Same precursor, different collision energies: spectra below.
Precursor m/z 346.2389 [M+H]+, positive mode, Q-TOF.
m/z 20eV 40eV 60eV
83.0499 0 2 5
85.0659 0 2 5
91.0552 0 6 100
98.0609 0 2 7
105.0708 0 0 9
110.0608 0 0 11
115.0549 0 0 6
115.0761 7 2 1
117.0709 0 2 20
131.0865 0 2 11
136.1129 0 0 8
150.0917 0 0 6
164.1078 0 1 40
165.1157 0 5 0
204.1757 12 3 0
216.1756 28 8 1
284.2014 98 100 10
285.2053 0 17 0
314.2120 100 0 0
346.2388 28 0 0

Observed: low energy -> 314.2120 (C20H28NO2+) base peak; high energy -> 91.0552 (C7H7+) base peak.
Formula	C21H31NO3
Smiles	COC1(C(=O)N2CCCC(CCCc3ccccc3)C2)CCOCC1
